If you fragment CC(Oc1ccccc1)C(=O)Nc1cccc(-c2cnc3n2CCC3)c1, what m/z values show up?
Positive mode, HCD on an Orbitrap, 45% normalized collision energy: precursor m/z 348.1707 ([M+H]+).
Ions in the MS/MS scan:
strong (>30%): 254.129 [C15H16N3O+]
medium (5-30%): 199.110 [C12H13N3+] 212.131 226.134 [C14H16N3+] 255.136 348.170 [C21H22N3O2+]
weak (<5%): 211.123
